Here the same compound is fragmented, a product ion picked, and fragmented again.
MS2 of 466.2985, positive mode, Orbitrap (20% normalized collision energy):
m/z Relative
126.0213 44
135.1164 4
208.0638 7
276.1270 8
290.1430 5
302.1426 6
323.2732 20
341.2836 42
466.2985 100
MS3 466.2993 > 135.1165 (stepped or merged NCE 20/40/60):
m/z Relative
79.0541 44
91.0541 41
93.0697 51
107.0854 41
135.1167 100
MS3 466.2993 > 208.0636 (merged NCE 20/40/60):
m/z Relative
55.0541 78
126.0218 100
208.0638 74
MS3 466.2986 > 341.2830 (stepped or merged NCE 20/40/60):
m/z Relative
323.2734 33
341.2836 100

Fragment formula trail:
C26H44NO4S+ -(C16H29NO4S)-> C10H15+
C26H44NO4S+ -(C19H30)-> C7H14NO4S+
C26H44NO4S+ -(C2H7NO3S)-> C24H37O+
ADDUCT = [M+H-H2O]+
FORMULA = C26H45NO5S
CLASS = Lipids and lipid-like molecules / Steroids and steroid derivatives
NAME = Taurolithocholic acid
SMILES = CC(CCC(=O)NCCS(=O)(=O)O)C1CCC2C3CCC4CC(O)CCC4(C)C3CCC12C
MAIN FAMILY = Hominidae
